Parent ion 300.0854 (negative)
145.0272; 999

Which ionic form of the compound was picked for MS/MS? [M-H]-. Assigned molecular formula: C14H14F3NO3. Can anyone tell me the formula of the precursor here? C14H13F3NO3-. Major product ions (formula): 145.0272 C7H4F3-. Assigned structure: CC1(C(=O)O)CCN(C(=O)c2ccccc2C(F)(F)F)C1. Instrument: Bruker timsTOF Pro 2. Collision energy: 40 eV. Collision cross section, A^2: 165.1.
